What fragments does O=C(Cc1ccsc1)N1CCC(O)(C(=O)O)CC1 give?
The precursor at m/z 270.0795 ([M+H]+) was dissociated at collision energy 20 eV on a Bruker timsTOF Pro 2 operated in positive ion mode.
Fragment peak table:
146.082:999[C6H12NO3+] 270.080:963[C12H16NO4S+] 97.011:158[C5H5S+] 128.071:107[C6H10NO2+] 110.060:62[C6H8NO+] 100.076:25[C5H10NO+]
Ion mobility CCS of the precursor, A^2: 159.6
